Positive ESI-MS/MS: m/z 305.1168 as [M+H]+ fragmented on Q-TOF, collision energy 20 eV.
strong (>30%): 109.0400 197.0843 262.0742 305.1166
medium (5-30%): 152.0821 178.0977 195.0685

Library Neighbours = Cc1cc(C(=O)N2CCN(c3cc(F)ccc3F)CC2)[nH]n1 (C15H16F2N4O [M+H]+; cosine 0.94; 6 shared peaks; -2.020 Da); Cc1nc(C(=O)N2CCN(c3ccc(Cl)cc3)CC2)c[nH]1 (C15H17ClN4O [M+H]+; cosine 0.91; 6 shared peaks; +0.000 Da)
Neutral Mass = 304.1091
Formula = C15H17ClN4O
Precursor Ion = C15H18ClN4O+
Fragments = 262.0742 C13H13ClN3O+; 197.0843 C10H14ClN2+; 178.0977 C9H12N3O+; 152.0821 C7H10N3O+; 109.0400 C5H5N2O+
Smiles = Cc1cc(C(=O)N2CCN(c3cccc(Cl)c3)CC2)[nH]n1
